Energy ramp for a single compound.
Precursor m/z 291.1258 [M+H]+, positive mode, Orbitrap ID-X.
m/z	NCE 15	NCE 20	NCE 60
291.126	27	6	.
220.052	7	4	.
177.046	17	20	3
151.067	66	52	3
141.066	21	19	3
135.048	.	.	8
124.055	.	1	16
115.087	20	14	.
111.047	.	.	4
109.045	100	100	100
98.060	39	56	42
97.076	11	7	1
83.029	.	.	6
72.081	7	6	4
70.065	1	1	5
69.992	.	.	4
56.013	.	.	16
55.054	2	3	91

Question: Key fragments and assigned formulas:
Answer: 177.046 C9H6FN2O+, 151.067 C8H8FN2+, 115.087 C5H11N2O+, 109.045 C7H6F+, 98.060 C5H8NO+, 97.076 C5H9N2+, 56.013 C2H2NO+, 55.054 C4H7+
Question: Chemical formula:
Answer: C14H15FN4O2
Question: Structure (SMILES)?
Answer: c1(NC(=O)N2CCCC2)nc(Cc2ccc(F)cc2)no1
